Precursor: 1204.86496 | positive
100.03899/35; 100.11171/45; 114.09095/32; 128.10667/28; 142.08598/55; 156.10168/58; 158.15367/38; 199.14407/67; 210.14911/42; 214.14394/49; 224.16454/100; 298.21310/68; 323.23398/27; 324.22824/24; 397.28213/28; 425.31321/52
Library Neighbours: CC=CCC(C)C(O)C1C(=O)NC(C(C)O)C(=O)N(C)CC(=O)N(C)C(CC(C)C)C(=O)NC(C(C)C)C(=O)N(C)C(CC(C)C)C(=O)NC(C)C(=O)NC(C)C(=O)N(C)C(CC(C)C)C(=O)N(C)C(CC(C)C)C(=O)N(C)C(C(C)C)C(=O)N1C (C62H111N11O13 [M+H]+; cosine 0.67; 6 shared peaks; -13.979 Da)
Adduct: [M+H]+
Formula: C62H113N11O12
Class: Organic acids and derivatives / Peptidomimetics
Name: Dihydrocyclosporin A
Smiles: CCCCC(C)C(O)C1C(=O)NC(CC)C(=O)N(C)CC(=O)N(C)C(CC(C)C)C(=O)NC(C(C)C)C(=O)N(C)C(CC(C)C)C(=O)NC(C)C(=O)NC(C)C(=O)N(C)C(CC(C)C)C(=O)N(C)C(CC(C)C)C(=O)N(C)C(C(C)C)C(=O)N1C
Instrument: Orbitrap ID-X
Collision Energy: NCE 30
